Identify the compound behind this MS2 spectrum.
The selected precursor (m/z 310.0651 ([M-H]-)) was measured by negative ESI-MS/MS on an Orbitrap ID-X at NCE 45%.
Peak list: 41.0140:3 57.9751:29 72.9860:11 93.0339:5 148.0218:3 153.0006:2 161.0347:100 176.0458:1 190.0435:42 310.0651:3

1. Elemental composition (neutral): C16H13N3O2S
2. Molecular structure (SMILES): O=C(Nc1nnc(Cc2ccccc2)s1)c1ccccc1O
3. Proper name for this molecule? N-(5-benzyl-1,3,4-thiadiazol-2-yl)-2-hydroxybenzamide
